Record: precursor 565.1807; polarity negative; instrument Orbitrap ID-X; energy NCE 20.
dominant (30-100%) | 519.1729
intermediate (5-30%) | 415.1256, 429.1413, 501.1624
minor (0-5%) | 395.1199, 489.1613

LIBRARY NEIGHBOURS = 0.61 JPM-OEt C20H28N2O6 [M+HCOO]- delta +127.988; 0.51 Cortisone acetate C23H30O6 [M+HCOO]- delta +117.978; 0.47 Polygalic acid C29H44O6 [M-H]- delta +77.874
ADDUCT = [M+HCOO]-
FORMULA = C26H27F3N2O6
FRAGMENTS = 519.1729 C26H26F3N2O6-, 501.1624 C26H24F3N2O5-
RDBE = 13
CLASS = Indoles and derivatives / N-alkylindoles
SMILES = CC(C)(CO)c1cc2cc(NC(=O)C3(c4ccc5c(c4)OC(F)(F)O5)CC3)c(F)cc2n1CC(O)CO
NAME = Tezacaftor
